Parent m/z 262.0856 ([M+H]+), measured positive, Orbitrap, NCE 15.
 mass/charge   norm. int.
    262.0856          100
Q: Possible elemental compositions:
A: C12H12ClN5 (+0.8 ppm), C7H17FNO6P (+2.2 ppm), C6H13F2N3O6 (+4.1 ppm); 14 CHNOPSFCl formulas within 5 ppm
Q: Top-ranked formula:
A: C12H12ClN5
